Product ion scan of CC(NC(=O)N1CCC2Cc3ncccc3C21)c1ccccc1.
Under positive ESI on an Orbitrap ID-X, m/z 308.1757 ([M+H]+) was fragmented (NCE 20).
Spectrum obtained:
strong (>30%): 308.1757 [C19H22N3O+]
medium (5-30%): 144.0807 [C10H10N+]
weak (<5%): 161.1072 [C10H13N2+]
